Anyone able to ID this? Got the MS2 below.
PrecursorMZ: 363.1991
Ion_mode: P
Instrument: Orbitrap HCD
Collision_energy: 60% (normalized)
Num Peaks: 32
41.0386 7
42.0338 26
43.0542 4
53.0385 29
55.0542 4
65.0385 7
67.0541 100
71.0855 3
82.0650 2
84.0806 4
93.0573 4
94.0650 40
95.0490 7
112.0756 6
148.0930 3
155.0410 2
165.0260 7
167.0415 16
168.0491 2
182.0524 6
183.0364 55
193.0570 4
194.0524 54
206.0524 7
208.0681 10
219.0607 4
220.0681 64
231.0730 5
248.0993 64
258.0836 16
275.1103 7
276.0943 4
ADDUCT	[M+H]+
NEUTRAL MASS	362.1918
FORMULA	C19H24F2N4O
SMILES	CCCC(C)NC(=O)C1CCCN(c2cnc3cc(F)c(F)cc3n2)C1
